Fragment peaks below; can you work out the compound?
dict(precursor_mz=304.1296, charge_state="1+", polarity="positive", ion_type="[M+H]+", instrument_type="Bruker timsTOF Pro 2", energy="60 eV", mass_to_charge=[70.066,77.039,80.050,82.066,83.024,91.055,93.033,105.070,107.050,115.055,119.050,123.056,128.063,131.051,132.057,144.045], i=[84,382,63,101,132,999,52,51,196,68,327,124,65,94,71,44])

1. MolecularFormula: C15H17N3O4
2. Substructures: amide, benzene ring, pyrrolidine
3. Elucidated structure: c1ccccc1OC1CCN(C(=O)Cn2nc(C)oc2=O)C1
